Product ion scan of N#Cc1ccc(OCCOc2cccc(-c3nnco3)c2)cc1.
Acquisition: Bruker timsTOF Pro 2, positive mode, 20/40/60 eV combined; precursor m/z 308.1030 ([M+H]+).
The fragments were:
> 30 %: 308.104 [C17H14N3O3+]
5–30 %: 266.082 [C16H12NO3+]	147.045 [C9H7O2+]	146.061 [C9H8NO+]	134.048 [C7H6N2O+]	119.050 [C8H7O+]	91.055 [C7H7+]
